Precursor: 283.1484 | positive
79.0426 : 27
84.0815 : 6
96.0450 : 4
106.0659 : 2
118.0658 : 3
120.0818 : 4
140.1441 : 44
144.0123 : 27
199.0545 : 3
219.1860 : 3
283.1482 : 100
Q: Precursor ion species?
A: [M+H]+
Q: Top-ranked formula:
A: C14H22N2O2S
Q: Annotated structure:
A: CC(C)(C)CCN(C1CC1)S(=O)(=O)c1cccnc1
Q: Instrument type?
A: Bruker timsTOF Pro 2
Q: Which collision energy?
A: stepped 20/40/60 eV
Q: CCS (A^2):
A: 171.8
